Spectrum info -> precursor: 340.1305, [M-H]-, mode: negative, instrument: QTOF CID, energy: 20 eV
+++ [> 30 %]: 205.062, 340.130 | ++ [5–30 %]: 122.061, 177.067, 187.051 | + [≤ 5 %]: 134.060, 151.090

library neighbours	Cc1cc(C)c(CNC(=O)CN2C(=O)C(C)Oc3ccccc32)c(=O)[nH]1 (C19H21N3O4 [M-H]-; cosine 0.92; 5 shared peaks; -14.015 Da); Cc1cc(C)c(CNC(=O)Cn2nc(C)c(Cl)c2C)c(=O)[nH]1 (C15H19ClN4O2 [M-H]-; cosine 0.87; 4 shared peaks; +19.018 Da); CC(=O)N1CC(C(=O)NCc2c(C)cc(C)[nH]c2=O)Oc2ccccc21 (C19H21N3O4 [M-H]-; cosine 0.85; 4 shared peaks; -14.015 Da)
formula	C18H19N3O4
fragments	205.062 C10H9N2O3-, 187.051 C10H7N2O2-, 177.067 C9H9N2O2-, 151.090 C8H11N2O-, 122.061 C7H8NO-
groups	amide; lactam; benzene ring; pyridine
smiles	Cc1cc(C)c(CNC(=O)CN2C(=O)COc3ccccc32)c(=O)[nH]1
